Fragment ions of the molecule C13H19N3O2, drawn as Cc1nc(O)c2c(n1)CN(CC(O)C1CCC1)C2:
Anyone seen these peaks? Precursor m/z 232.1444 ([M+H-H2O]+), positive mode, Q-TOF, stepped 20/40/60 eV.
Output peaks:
115.0172:22 150.0671:413 164.0804:253 232.1449:999
